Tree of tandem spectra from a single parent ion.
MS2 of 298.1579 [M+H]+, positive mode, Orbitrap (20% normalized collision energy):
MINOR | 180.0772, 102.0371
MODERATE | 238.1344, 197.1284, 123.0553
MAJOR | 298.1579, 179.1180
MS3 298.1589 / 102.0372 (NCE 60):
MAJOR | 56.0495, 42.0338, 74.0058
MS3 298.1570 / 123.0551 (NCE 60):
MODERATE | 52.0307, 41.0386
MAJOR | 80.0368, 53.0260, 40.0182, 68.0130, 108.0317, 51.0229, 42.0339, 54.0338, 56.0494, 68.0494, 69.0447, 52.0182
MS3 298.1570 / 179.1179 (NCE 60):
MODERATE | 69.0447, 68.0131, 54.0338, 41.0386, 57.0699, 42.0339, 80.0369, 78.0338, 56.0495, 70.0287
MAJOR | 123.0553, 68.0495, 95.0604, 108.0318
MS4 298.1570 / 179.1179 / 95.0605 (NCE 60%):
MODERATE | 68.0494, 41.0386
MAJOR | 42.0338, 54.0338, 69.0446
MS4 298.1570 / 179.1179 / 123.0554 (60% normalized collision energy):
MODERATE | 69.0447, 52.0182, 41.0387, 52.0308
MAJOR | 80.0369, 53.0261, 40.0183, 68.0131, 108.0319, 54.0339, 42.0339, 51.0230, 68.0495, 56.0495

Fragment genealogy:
C14H24N3O2S+, minus C10H16N2O2 gives C4H8NS+
C14H24N3O2S+, minus C8H17NOS gives C6H7N2O+
C14H24N3O2S+, minus C4H9NOS gives C10H15N2O+, minus C5H8O gives C5H7N2+
C14H24N3O2S+, minus C4H9NOS gives C10H15N2O+, minus C4H8 gives C6H7N2O+
Which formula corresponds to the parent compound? C14H23N3O2S
Which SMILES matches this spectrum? [S+]1([O-])CCN(C(=O)c2cnn(CC(C)C)c2CC)CC1
